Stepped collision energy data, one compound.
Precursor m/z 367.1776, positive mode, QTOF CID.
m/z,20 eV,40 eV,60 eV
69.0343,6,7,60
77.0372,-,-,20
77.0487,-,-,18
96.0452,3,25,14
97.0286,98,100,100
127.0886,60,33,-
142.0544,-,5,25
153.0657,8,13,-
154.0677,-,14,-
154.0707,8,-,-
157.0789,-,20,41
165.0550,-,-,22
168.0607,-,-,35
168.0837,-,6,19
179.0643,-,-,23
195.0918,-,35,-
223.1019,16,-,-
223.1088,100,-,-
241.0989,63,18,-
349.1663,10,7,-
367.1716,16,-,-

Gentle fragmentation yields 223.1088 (C11H15N2O3+) as the main ion, while stronger fragmentation makes 97.0286 (C5H5O2+) the main ion.
- What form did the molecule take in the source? [M+H]+
- Product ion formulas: 241.0989 C14H13N2O2+, 223.1088 C11H15N2O3+, 195.0918 C13H11N2+, 168.0837 C12H10N+, 157.0789 C10H9N2+, 154.0677 C11H8N+, 153.0657 C7H9N2O2+, 142.0544 C9H6N2+
- Neutral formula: C20H22N4O3
- Candidate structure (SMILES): Cc1cc(CN(C)C(=O)C2CCOC2c2cnn(-c3ccccc3)c2)no1
- Common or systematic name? (2S,3S)-N-methyl-N-[(5-methyl-1,2-oxazol-3-yl)methyl]-2-(1-phenyl-1H-pyrazol-4-yl)oxolane-3-carboxamide
